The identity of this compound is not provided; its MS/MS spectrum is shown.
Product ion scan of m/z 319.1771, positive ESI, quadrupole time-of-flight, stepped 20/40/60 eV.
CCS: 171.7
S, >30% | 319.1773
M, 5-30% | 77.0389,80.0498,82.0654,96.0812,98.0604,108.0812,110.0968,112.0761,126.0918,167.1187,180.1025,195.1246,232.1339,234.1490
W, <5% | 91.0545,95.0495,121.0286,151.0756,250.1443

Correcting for [M+H]+, the parent compound comes out at 319.1771 - 1.0073 = 318.1698 Da.
Formula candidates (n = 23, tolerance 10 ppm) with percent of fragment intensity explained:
C16H22N4O3 +2.0 ppm, 100%
C11H23ClN8O +4.7 ppm, 100%
C10H23N8O2P +5.2 ppm, 100%
C9H19FN10O2 +6.8 ppm, 100%
Candidate C16H22N4O3 preferred (+2.0 ppm, RDBE 8); candidates such as C11H23ClN8O achieve the same coverage only with more heteroatom kinds.
MS2 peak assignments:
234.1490 C14H20NO2+, loss of C2H3N3O
232.1339 C14H18NO2+, loss of C2H5N3O
126.0918 C7H12NO+, loss of C9H11N3O2
112.0761 C6H10NO+, loss of C10H13N3O2
110.0968 C7H12N+, loss of C9H11N3O3
108.0812 C7H10N+, loss of C9H13N3O3
96.0812 C6H10N+, loss of C10H13N3O3
Cleaved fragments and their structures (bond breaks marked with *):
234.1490 *CC1(*)CCN(CCOc2ccccc2OC)C1
232.1339 *CC1(*)CCN(CCOc2ccccc2OC)C1
126.0918 *CCN1CCC(O)(C*)C1
So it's COc1ccccc1OCCN1CCC(O)(Cn2ccnn2)C1, which fits C16H22N4O3.
